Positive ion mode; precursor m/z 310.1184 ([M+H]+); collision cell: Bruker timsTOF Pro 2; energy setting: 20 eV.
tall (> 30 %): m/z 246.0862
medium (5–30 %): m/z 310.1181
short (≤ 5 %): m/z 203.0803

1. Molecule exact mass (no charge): 309.1100
2. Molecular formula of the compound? C12H15F4N3O2
3. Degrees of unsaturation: 5
4. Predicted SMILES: O=C(OCCF)N1CCC(c2ncc(C(F)(F)F)[nH]2)CC1
